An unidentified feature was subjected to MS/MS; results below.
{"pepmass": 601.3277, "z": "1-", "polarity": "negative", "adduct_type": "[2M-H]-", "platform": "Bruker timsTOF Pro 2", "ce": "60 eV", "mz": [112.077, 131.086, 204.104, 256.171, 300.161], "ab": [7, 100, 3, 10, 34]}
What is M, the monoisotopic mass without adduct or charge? 301.1678. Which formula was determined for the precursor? C36H45N2O6-. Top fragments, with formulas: 300.161 C18H22NO3-, 256.171 C17H22NO-, 204.104 C12H14NO2-, 131.086 C10H11-, 112.077 C6H10NO-. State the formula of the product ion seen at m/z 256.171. C17H22NO-. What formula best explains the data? C18H23NO3. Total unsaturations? 8. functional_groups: carboxylic acid; amide; benzene ring; piperidine. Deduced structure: O=C(O)C1CC(c2ccccc2)CN(C(=O)C2CCCC2)C1.
